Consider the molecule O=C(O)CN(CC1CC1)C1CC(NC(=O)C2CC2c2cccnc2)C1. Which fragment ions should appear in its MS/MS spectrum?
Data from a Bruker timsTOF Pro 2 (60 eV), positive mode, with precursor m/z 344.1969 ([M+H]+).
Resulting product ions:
m/z 91.0545; i 44; assignment C7H7+ / m/z 92.0494; i 6; assignment C6H6N+ / m/z 117.0576; i 48; assignment C8H7N+ / m/z 118.0655; i 100; assignment C8H8N+ / m/z 128.0493; i 6; assignment C9H6N+
m/z 146.0600; i 40; assignment C9H8NO+ / m/z 172.1113; i 2
Collision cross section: 180.1
